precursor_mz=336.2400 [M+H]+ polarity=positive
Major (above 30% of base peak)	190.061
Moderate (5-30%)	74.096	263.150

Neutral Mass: 335.2321
Candidate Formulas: C14H30FN5O3 (-1.6 ppm), C17H29N5O2 (+1.8 ppm), C15H34N3O3P (-3.1 ppm), C17H37NOS2 (+3.2 ppm), C16H34ClN3O2 (-3.7 ppm); 6 CHNOPSFCl formulas within 5 ppm
Formula: C17H29N5O2
Rdbe: 6
Smiles: CCN(CC)C(=O)Nc1cc(NC(=O)N(CC)CC)c(C)nc1C
Name: N'-(5-{[(diethylamino)carbonyl]amino}-2,6-dimethyl-3-pyridinyl)-N,N-diethylurea
Instrument: Orbitrap ID-X
Collision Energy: NCE 30%
